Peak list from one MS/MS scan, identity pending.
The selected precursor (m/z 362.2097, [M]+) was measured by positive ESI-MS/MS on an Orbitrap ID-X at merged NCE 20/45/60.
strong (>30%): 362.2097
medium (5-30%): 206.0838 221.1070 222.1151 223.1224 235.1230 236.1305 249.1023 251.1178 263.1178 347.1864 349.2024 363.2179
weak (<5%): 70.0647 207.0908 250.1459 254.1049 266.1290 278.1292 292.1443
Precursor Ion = C22H26N4O+
Formula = C22H26N4O
Groups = amide, tertiary amine, benzene ring, pyridine, imidazole
Smiles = CCc1ccc(-c2cn3cc(C(=O)N4CCCN(C)CC4)ccc3n2)cc1
Name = 1-[2-(4-ETHYLPHENYL)IMIDAZO[1,2-A]PYRIDINE-6-CARBONYL]-4-METHYL-1,4-DIAZEPANE
